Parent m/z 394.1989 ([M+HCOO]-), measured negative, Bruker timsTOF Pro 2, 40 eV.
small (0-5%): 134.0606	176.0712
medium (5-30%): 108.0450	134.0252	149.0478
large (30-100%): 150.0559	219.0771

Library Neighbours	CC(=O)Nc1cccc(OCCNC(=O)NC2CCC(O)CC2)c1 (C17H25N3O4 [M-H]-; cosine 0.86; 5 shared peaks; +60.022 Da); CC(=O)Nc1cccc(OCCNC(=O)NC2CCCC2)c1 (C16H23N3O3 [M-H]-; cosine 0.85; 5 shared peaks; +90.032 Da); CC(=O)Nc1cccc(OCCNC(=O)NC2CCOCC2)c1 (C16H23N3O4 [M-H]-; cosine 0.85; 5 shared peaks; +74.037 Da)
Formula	C18H27N3O4
Smiles	CCOC1CCN(C(=O)NCCOc2cccc(NC(C)=O)c2)CC1
